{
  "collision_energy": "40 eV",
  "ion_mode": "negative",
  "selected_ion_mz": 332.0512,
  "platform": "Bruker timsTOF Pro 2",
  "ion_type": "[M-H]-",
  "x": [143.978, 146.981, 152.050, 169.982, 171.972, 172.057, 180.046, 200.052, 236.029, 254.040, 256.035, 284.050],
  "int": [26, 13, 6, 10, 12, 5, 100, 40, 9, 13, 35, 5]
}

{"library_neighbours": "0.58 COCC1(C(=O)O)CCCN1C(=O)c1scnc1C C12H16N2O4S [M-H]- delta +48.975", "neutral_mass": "333.0579", "candidate_formulas": "C10H15F3NO6P (-1.3 ppm), C14H14ClF2NO4 (+1.6 ppm), C20H12ClNO2 (+8.5 ppm); 87 CHNOPSFCl formulas within 10 ppm", "formula": "C14H14ClF2NO4", "precursor_ion": "C14H13ClF2NO4-", "fragments": "256.035 C12H9ClF2NO-, 236.029 C12H8ClFNO-, 169.982 C7H2ClFNO-, 146.981 C6H2ClF2-", "name": "1-(3-chloro-2,4-difluorobenzoyl)-2-(methoxymethyl)pyrrolidine-2-carboxylic acid", "smiles": "COCC1(C(=O)O)CCCN1C(=O)c1ccc(F)c(Cl)c1F"}
